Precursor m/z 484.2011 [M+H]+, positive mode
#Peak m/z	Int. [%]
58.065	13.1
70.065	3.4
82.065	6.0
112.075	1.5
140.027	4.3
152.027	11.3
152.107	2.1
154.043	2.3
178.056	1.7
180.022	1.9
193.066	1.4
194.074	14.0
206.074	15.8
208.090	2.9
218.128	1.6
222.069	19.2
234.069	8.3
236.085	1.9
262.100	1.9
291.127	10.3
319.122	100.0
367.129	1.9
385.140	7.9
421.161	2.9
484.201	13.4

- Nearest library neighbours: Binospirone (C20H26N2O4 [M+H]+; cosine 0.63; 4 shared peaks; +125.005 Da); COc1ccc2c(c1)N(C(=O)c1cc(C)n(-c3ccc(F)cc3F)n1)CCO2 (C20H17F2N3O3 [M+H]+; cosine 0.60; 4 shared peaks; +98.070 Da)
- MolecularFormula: C24H29N5O4S
- What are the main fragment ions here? 319.122 C15H19N4O2S+; 291.127 C14H19N4OS+; 234.069 C11H12N3OS+; 222.069 C10H12N3OS+; 206.074 C10H12N3S+; 194.074 C9H12N3S+; 152.027 C6H6N3S+; 58.065 C3H8N+
- Superclass/class: Benzoic acids and derivatives
- Compound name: ETHYL 4-[2-({6-[4-(CYCLOPROPYLCARBAMOYL)PIPERIDIN-1-YL]PYRIMIDIN-4-YL}SULFANYL)ACETAMIDO]BENZOATE
- Compound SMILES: CCOC(=O)c1ccc(NC(=O)CSc2cc(N3CCC(C(=O)NC4CC4)CC3)ncn2)cc1
- Instrument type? Orbitrap ID-X
- CE: stepped or merged NCE 20/30/60
